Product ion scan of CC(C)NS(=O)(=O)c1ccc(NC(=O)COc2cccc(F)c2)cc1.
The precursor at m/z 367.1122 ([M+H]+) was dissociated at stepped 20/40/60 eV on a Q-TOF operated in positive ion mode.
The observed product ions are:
95.0297 181
97.0455 89
104.0503 403
105.0581 278
108.0451 87
125.0406 274
132.0453 101
133.0529 804
156.0120 255
185.0389 93
244.0777 120
260.0720 108
308.0391 957
325.0657 999
